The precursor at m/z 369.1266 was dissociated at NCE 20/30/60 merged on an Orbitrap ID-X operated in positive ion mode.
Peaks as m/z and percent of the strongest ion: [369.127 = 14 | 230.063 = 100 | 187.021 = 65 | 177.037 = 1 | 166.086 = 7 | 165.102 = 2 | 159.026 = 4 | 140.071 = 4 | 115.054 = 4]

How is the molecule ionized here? [M+H]+. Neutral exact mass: 368.1195. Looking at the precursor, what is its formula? C20H21N2O3S+. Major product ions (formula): 230.063 C13H12NOS+, 187.021 C11H7OS+, 166.086 C9H12NO2+. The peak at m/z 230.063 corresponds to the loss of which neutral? C7H9NO2. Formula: C20H20N2O3S. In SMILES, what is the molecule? COc1cc(C)n(CCNC(=O)c2ccc(-c3ccsc3)cc2)c(=O)c1.
